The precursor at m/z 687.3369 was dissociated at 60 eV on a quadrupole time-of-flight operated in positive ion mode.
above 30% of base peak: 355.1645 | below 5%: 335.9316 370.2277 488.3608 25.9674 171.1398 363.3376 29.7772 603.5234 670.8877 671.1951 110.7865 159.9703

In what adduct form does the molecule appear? [2M+Na]+. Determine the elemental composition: C18H24N2O4. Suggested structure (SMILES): CCCN(CC(=O)N(C)C)C(=O)c1c(C)oc2ccc(OC)cc12. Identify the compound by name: 2-[1-(5-methoxy-2-methyl-1-benzofuran-3-yl)-N-propylformamido]-N,N-dimethylacetamide.
